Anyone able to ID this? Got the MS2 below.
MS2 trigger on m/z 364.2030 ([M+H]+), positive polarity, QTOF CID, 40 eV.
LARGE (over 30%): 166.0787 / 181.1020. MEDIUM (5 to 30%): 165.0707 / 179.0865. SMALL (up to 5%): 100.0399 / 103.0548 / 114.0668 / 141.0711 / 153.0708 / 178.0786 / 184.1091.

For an [M+H]+ ion, the uncharged species has mass 364.2030 - 1.0073 = 363.1957 Da.
41 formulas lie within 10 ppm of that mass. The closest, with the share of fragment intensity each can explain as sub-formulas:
C15H25N9S +1.0 ppm, 96%
C22H25N3O2 +2.9 ppm, 99%
C15H22FN9O +7.1 ppm, 97%
C27H25N -8.2 ppm, 96%
Candidates C22H25N3O2 and C15H22FN9O share identical fragment coverage; final call C22H25N3O2 (+2.9 ppm, RDBE 12).
Sub-formulas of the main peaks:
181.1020 C14H13+, loss of C8H13N3O2
179.0865 C14H11+, loss of C8H15N3O2
166.0787 C13H10+, loss of C9H16N3O2
165.0707 C13H9+, loss of C9H17N3O2
153.0708 C12H9+, loss of C10H17N3O2
Structure: c1(-c2ccc(C(C)NC(=O)CCc3nnc(C(C)C)o3)cc2)ccccc1 (C22H25N3O2).
